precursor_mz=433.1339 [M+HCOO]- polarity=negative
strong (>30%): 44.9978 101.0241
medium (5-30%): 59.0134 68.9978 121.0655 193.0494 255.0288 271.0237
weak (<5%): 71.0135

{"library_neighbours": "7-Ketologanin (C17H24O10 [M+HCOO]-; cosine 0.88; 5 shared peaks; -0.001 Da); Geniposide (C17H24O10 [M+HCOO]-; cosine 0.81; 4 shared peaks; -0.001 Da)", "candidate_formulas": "C11H25N4O9P (-0.6 ppm), C12H25ClN4O8 (-1.0 ppm), C8H21ClF4N8O3 (-1.1 ppm), C17H24O10 (-3.2 ppm), C20H25N2O2PS (-4.5 ppm); 67 CHNOPSFCl formulas within 5 ppm", "formula": "C17H24O10", "diagnostic_ions": "59.0134 = acetate or sugar cross-ring ion", "class": "Terpene glycosides", "np_class": "Terpenoids > Monoterpenoids", "name": "Verbenalin", "smiles": "O1C=C(C(=O)OC)C2C(=O)CC(C)C2C1OC1OC(CO)C(O)C(O)C1O", "reported_from": "Verbena officinalis, Verbena hastata, Penstemon secundiflorus, among others", "instrument": "Orbitrap ID-X", "collision_energy": "60% (normalized)"}
